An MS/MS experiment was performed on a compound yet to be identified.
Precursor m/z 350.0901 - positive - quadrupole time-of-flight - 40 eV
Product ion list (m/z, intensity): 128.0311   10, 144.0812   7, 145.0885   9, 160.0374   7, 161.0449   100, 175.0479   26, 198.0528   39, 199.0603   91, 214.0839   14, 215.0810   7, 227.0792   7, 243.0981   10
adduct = [M+H]+
formula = C12H14F3N5O2S
smiles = CC(C)(c1nnn(Cc2ncccc2C(F)(F)F)n1)S(C)(=O)=O
